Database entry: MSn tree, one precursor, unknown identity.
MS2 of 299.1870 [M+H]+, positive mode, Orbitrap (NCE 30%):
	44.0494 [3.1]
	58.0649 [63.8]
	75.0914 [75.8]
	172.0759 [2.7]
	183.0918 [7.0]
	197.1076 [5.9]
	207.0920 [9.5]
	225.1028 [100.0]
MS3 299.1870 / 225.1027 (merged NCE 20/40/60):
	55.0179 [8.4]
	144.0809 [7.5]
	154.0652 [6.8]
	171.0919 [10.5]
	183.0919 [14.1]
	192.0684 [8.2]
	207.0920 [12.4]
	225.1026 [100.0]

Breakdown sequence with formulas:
C17H23N4O+, minus C3H10N2 gives C14H13N2O+
formula	C17H22N4O
smiles	C=CC(=O)Nc1cccc(-c2c[nH]cc2CN(C)CCN)c1
